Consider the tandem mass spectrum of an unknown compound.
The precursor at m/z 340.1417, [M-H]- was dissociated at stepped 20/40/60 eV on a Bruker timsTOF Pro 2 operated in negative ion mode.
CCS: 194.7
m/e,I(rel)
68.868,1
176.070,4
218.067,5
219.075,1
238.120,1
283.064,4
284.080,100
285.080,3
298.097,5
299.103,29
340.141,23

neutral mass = 341.1488
precursor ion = C17H18N5O3-
fragments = 299.103 C14H13N5O3-; 298.097 C14H12N5O3-; 284.080 C13H10N5O3-; 218.067 C9H8N5O2-
formula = C17H19N5O3
rdbe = 11
groups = methoxy, aniline nitrogen, benzene ring, imidazole, pyrimidine
smiles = c12c(=O)[nH]c(=O)n(C)c1nc(NCc1ccc(OC)cc1)n2CC=C
